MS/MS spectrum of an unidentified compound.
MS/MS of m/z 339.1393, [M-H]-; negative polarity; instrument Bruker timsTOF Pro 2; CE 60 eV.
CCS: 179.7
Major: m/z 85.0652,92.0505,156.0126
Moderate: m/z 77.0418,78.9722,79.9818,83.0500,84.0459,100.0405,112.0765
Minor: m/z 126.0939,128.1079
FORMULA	C16H24N2O4S
SMILES	CCC1(C)COCCN1C(=O)CCNS(=O)(=O)c1ccccc1
